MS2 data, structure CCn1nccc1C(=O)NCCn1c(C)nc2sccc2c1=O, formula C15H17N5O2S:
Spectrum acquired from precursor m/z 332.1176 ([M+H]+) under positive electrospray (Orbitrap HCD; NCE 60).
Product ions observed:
strong (30-100%):
95.024 / 138.066 / 123.055 / 193.043 / 167.027 / 166.097 / 94.040
medium (5-30%):
149.016 / 113.034 / 122.071 / 126.000
weak (0-5%):
192.059 / 141.066 / 45.033 / 150.001 / 44.049
